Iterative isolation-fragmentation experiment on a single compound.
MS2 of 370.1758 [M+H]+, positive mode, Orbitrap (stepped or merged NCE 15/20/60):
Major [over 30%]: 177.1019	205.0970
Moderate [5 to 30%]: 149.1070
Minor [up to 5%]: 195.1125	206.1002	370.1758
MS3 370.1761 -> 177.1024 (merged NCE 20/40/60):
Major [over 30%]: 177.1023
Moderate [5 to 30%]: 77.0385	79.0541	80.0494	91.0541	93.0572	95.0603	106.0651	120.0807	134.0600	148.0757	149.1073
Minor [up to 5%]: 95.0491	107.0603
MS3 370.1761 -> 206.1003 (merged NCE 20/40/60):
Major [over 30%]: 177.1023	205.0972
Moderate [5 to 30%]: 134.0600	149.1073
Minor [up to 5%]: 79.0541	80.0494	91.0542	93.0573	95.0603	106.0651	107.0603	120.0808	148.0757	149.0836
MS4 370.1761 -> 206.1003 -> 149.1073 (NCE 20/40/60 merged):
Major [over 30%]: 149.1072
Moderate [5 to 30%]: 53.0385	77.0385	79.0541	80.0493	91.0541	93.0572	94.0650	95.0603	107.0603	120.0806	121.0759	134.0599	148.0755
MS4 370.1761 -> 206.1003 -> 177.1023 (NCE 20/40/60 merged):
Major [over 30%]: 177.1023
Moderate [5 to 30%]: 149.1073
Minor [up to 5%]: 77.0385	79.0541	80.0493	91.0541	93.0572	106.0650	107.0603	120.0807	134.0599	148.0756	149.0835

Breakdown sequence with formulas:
C20H24N3O4+ -(C10H11NO3)-> C10H13N2O+
Question: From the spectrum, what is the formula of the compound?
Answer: C20H23N3O4
Question: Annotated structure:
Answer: O=C(Cn1nc2c(cc1=O)CCCCC2)NC(Cc1ccccc1)C(=O)O
